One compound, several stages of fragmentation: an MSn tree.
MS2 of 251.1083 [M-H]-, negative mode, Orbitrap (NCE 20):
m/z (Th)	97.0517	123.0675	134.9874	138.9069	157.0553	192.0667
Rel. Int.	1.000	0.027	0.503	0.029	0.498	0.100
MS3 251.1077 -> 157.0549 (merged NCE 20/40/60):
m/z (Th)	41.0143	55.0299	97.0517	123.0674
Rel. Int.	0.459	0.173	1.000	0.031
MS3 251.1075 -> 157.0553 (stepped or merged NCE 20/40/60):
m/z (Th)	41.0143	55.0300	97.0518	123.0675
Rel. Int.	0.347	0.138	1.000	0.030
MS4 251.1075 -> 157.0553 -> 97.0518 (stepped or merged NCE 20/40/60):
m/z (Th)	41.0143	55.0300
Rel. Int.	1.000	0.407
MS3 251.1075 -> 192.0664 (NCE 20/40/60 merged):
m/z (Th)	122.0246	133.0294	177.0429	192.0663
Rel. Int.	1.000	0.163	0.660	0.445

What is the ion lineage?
C10H15N6S- -(C5H6N2)-> C5H9N4S- -(C2H4S)-> C3H5N4-
Formula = C10H16N6S
Class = Imidazoles
Smiles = CN=C(NC#N)NCCSCc1nc[nH]c1C
Name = cimetidine
